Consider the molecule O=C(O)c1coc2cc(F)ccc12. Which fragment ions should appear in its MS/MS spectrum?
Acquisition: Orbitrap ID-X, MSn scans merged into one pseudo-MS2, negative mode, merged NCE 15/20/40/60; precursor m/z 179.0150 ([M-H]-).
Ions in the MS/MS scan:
Intense [30-100%]: [135.0246 [C8H4FO-]]
Moderate [5-30%]: [41.0030, 65.0030, 115.0187 [C8H3O-]]
Faint [0-5%]: [87.0238 [C7H3-], 107.0301 [C7H4F-], 179.0142 [C9H4FO3-]]
